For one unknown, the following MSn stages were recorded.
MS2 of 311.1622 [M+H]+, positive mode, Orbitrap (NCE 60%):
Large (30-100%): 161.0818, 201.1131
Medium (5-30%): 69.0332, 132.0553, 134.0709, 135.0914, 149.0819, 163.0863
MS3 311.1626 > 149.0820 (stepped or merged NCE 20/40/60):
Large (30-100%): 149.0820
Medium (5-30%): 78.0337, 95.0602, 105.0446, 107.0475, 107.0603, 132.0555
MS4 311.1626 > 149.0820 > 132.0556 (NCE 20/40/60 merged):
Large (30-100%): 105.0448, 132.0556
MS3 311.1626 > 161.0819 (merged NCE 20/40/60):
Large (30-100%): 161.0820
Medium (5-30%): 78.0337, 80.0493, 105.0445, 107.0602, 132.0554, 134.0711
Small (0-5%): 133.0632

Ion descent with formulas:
C16H19N6O+ -(C9H10N2O)-> C7H9N4+ -(H3N)-> C7H6N3+
C16H19N6O+ -(C8H10N2O)-> C8H9N4+
Question: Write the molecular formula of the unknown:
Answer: C16H18N6O
Question: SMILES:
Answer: N1(c2ncnc3cc(C)[nH]c23)CC(Cn2nc(C)ccc2=O)C1
